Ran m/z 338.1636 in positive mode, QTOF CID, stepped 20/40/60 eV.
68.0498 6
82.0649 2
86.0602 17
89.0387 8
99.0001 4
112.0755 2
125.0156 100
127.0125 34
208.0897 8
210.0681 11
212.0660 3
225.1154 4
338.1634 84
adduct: [M+H]+
formula: C17H24ClN3O2
diagnostic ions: 125.0156 = chlorobenzyl
smiles: O=C(NC1CCN(Cc2ccc(Cl)cc2)CC1)C1CC(O)CN1
